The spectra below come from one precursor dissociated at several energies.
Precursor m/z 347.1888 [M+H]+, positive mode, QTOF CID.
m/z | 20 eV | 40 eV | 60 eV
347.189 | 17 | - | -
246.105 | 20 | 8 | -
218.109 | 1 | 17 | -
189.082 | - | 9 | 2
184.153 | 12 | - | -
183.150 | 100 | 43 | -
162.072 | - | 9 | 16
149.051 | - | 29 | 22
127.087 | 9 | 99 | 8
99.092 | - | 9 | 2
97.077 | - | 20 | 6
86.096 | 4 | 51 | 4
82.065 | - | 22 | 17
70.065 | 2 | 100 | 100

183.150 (C10H19N2O+) rules the low-energy spectrum, and 70.065 (C4H8N+) rules the high-energy one.
Question: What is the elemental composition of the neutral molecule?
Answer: C18H23FN4O2
Question: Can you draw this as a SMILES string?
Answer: CC(C)(C)NC(=O)C1CCCN1Cc1nc(-c2ccccc2F)no1
